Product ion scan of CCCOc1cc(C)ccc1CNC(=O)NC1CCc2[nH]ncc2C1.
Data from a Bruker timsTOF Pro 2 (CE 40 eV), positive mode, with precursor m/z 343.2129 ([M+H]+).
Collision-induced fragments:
| m/z (Th) | int |
| ---: | ---: |
| 121.065 | 1000 |
| 164.082 | 558 |
| 163.112 | 322 |
| 105.070 | 277 |
| 135.081 | 237 |
| 121.077 | 150 |
| 91.055 | 53 |
| 77.039 | 49 |
| 93.070 | 38 |
| 107.086 | 34 |
| 103.055 | 30 |
| 79.054 | 25 |
Collision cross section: 191.7
